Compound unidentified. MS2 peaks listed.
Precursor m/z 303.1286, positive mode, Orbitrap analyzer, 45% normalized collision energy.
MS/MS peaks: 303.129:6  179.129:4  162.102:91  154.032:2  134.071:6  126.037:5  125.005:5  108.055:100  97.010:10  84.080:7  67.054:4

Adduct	[M+H]+
Fragments	162.102 C9H12N3+; 108.055 C5H6N3+; 97.010 C5H5S+
Formula	C15H18N4OS
Groups	amide, aniline nitrogen, pyrrolidine, thiophene, pyrimidine
Smiles	C1CC(CNC(=O)Cc2ccsc2)N(c2ncccn2)C1
Name	N-{[1-(pyrimidin-2-yl)pyrrolidin-2-yl]methyl}-2-(thiophen-3-yl)acetamide
